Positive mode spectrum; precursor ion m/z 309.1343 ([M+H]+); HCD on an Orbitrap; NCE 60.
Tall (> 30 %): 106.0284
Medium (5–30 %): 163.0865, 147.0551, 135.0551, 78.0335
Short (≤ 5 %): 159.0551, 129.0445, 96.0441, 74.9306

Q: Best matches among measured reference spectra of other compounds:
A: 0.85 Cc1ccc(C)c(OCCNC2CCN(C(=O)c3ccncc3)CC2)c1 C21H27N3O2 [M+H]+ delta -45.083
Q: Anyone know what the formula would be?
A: C17H16N4O2
Q: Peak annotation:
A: 163.0865 C9H11N2O+; 135.0551 C7H7N2O+; 106.0284 C6H4NO+
Q: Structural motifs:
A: amide; benzene ring; pyridine; pyrimidine
Q: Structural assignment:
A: O=C(NCCCn1cnc2ccccc2c1=O)c1ccncc1
